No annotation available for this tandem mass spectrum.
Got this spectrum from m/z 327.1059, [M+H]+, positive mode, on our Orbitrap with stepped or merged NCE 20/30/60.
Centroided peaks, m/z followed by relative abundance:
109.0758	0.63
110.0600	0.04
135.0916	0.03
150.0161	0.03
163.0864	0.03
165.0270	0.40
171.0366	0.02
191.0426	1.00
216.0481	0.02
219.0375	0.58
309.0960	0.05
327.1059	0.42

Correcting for [M+H]+, the parent compound comes out at 327.1059 - 1.0073 = 326.0986 Da.
Taking C14H13F3N4O2 from the 35 candidates at 5 ppm (-1.3 ppm error, RDBE 9).
Annotated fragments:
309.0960 C14H12F3N4O+, loss of water (H2O)
219.0375 C8H6F3N2O2+, loss of C6H8N2
191.0426 C7H6F3N2O+, loss of C7H8N2O
165.0270 C5H4F3N2O+, loss of C9H10N2O
163.0864 C9H11N2O+, loss of C5H3F3N2O
109.0758 C6H9N2+, loss of C8H5F3N2O2
Which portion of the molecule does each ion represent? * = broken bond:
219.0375 *C(=O)C(C)n1nc(C(F)(F)F)ccc1=O
191.0426 *C(C)n1nc(C(F)(F)F)ccc1=O
165.0270 *n1nc(C(F)(F)F)ccc1=O
163.0864 *C(C)C(=O)Nc1ccc(C)cn1
Formula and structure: C14H13F3N4O2; Cc1ccc(NC(=O)C(C)n2nc(C(F)(F)F)ccc2=O)nc1
